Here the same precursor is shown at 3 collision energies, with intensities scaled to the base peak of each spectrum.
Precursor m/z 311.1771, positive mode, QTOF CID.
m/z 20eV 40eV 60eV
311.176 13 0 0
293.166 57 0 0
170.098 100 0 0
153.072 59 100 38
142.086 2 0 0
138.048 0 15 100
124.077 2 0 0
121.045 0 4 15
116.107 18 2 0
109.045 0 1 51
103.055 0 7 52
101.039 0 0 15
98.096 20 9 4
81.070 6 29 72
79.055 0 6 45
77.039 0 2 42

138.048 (C8H7FO+) becomes the base peak at high energy, while 170.098 (C9H13FNO+) holds that role at low energy.
adduct	[M+H]+
formula	C16H23FN2O3
smiles	COc1cc(CCNC(=O)NCC2CCC(O)C2)ccc1F
